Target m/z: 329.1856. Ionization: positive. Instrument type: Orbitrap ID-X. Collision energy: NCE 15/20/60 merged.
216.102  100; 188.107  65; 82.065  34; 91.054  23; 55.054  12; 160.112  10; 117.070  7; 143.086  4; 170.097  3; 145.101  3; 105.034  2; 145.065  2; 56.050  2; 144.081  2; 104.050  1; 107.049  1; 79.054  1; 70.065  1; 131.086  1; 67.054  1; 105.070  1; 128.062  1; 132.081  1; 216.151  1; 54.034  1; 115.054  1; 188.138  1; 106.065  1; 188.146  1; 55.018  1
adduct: [M+H]+
formula: C19H24N2O3
fragments: 216.102 C13H14NO2+, 188.107 C12H14NO+, 91.054 C7H7+, 82.065 C5H8N+, 55.054 C4H7+
smiles: O=C(NCC1C2COCC12)C(c1ccccc1)N1CCCCC1=O
